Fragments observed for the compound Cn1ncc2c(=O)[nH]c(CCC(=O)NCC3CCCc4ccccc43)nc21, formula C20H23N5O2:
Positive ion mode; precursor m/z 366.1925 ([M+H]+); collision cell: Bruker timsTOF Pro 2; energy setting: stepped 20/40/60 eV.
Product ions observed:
strong (>30%): 145.1016 177.0775 205.0729
medium (5-30%): 117.0703 124.0510 159.0671 162.1282
weak (<5%): 136.0511
Collision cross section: 188.2
